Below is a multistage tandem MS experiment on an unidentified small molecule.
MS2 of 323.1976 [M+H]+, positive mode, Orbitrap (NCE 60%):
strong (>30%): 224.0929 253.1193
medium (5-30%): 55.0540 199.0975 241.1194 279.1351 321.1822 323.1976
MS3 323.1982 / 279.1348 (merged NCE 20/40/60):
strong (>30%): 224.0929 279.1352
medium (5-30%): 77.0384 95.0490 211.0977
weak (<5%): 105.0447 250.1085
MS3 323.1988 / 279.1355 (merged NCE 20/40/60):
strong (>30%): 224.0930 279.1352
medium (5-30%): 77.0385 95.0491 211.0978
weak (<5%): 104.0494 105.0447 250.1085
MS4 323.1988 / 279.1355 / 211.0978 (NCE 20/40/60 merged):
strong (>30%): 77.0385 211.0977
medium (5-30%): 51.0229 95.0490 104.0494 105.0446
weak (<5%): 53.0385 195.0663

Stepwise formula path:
C18H23N6+, minus C3H8 gives C15H15N6+, minus C3H4N2 gives C12H11N4+
FORMULA	C18H22N6
SMILES	CC1CCN(c2nc(Nc3ccccc3)c3cnn(C)c3n2)CC1
NAME	1-methyl-6-(4-methylpiperidin-1-yl)-N-phenyl-1H-pyrazolo[3,4-d]pyrimidin-4-amine
